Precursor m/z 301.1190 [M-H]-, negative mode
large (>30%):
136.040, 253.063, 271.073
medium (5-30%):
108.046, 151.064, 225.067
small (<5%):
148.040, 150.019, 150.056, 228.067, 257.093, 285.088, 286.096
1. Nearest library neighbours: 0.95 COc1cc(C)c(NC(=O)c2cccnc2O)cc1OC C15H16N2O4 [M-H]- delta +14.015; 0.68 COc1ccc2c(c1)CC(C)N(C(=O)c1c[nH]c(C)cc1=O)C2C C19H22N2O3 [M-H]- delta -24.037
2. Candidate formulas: C8H22N4O6S (+0.9 ppm), C16H18N2O4 (-1.3 ppm), C16H24ClFS (-2.8 ppm); 40 CHNOPSFCl formulas within 10 ppm
3. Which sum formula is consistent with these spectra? C16H18N2O4
4. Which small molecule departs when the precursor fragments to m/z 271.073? C2H6
5. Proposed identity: N-(4,5-dimethoxy-2-methylphenyl)-6-methyl-2-oxo-1,2-dihydropyridine-3-carboxamide
6. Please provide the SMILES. COc1cc(C)c(NC(=O)c2ccc(C)[nH]c2=O)cc1OC
7. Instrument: Bruker timsTOF Pro 2
8. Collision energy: 40 eV
9. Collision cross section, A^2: 174.7
